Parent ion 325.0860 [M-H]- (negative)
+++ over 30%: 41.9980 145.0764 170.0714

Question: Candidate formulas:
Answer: C17H15ClN4O (-0.5 ppm), C9H19ClN6O3S (+1.5 ppm), C9H18F4N2O4S (+2.9 ppm), C14H16ClFN4O2 (-4.0 ppm); 37 CHNOPSFCl formulas within 5 ppm
Question: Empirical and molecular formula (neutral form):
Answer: C17H15ClN4O
Question: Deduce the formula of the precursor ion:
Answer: C17H14ClN4O-
Question: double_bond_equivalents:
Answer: 12
Question: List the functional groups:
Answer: amide, benzene ring, pyridine, imidazole, aryl chloride
Question: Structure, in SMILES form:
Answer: c1cc(C=NNC(=O)c2c(C)nc3cc(C)ccn23)ccc1Cl
Question: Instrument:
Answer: Orbitrap ID-X
Question: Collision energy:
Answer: 45% (normalized)
